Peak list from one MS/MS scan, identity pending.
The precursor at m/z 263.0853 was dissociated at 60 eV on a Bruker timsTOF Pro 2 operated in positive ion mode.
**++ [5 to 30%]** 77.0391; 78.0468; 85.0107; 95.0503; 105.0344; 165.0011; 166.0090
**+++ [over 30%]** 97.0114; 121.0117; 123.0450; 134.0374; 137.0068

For [M+H]+ the neutral molecule weighs 263.0853 - 1.0073 = 262.0780.
Formula: C13H14N2O2S, +1.6 ppm, RDBE 8 (one of 31 candidates at 10 ppm).
My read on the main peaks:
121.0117 C7H5S+, loss of C6H10N2O2
95.0503 C6H7O+, loss of C7H8N2OS
77.0391 C6H5+, loss of C7H10N2O2S; phenyl
Structure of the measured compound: 4-[2-(pyrrolidin-3-yl)-1,3-thiazol-4-yl]benzene-1,3-diol, C13H14N2O2S, Oc1ccc(-c2csc(C3CCNC3)n2)c(O)c1.
